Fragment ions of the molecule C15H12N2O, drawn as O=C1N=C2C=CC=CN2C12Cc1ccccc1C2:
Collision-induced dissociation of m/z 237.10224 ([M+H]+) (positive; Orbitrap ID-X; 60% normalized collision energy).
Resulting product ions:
# ProductMz, RelativeIntensity, annotation
143.04910, 69, C10H7O+
121.03951, 4, C6H5N2O+
117.06973, 3, C9H9+
115.05410, 100, C9H7+
96.04419, 18, 
95.06020, 10, C5H7N2+
78.03364, 2, C5H4N+
